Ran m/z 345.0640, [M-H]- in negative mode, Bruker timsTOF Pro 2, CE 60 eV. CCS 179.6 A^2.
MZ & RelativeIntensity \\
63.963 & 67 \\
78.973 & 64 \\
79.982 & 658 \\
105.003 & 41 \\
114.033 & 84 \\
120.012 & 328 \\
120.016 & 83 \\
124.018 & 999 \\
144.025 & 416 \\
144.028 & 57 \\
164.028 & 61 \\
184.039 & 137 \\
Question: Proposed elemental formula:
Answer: C13H13F3N4O2S
Question: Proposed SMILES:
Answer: O=S(=O)(NCc1cn(-c2ccccc2C(F)(F)F)nn1)C1CC1
Question: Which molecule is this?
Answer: N-({1-[2-(trifluoromethyl)phenyl]-1H-1,2,3-triazol-4-yl}methyl)cyclopropanesulfonamide
